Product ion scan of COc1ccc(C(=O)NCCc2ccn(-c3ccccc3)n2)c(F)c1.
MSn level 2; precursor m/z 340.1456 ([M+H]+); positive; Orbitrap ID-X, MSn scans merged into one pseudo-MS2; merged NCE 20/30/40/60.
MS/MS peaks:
Mass;Relative intensity;annotation
51.0229;39;
63.0229;184;
65.0385;62;
75.0228;132;C6H3+
77.0385;62;C6H5+
80.0256;43;
81.0134;307;C5H2F+
82.0212;192;C5H3F+
91.0542;116;C7H7+
95.0491;102;
97.0447;45;C6H6F+
106.0650;47;C7H8N+
110.0161;368;C6H3FO+
113.0396;228;C6H6FO+
117.0573;35;C8H7N+
123.0352;75;
144.0807;76;
153.0345;999;C8H6FO2+
171.0917;358;C11H11N2+
340.1451;59;C19H19FN3O2+
